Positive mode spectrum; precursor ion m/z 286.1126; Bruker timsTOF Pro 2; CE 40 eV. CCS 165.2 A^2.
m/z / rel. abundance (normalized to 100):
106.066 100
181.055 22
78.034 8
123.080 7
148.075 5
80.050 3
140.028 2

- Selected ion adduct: [M+H]+
- Which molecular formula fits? C14H15N5S
- Structure, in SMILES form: c1cccc(CCSc2nnc3cc(C)nc(C)n23)n1
